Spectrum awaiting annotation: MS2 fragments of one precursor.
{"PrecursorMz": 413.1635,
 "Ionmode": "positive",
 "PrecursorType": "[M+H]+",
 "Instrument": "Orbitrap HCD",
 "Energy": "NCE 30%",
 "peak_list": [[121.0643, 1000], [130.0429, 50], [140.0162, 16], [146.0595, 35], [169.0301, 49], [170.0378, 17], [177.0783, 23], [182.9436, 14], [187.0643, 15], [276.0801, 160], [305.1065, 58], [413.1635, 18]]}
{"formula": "C21H24N4O3S", "groups": "amide; methoxy; thioether; benzene ring", "smiles": "COc1ccc(CNC(=O)CSc2nnc(COc3ccccc3C)n2C)cc1"}
